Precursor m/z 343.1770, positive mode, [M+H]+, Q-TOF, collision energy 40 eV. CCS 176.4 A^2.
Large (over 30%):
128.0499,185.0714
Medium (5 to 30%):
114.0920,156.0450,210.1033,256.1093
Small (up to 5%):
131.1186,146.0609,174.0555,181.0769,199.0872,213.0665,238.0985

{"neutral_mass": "342.1692", "precursor_ion": "C18H23N4O3+", "fragments": "185.0714 C11H9N2O+, 156.0450 C10H6NO+, 128.0499 C9H6N+", "formula": "C18H22N4O3", "groups": "amide, tertiary amine, benzene ring, pyridine, morpholine", "smiles": "O=C(CNC(=O)c1nccc2ccccc12)NCCN1CCOCC1"}
